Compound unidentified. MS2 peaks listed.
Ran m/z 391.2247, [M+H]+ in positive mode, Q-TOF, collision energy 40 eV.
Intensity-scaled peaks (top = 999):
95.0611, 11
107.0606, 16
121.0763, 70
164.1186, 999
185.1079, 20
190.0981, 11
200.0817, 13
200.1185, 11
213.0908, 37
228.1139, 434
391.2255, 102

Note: [M+H]+ assumed; M = 391.2247 - 1.0073 = 390.2174 Da.
Exam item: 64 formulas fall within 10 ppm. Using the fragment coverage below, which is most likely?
C19H27FN6O2 -1.4 ppm, 100%
C22H26N6O +1.6 ppm, 100%
C20H31N4O2P -2.7 ppm, 100%
C21H30N2O5 +5.0 ppm, 100%
Fragment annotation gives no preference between C22H26N6O and C21H30N2O5; C22H26N6O is the formula (+1.6 ppm, RDBE 13).
Which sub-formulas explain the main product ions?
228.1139 C13H14N3O+, loss of C9H13N3
164.1186 C9H14N3+, loss of C13H13N3O
121.0763 C7H9N2+, loss of C15H18N4O
Substructure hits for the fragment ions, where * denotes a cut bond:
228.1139 *C(=O)Nc1cnn(-c2cccc(C)c2)c1CC
164.1186 *N1CCN(c2ccncc2)CC1
Match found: C22H26N6O / CCc1c(NC(=O)N2CCN(c3ccncc3)CC2)cnn1-c1cccc(C)c1
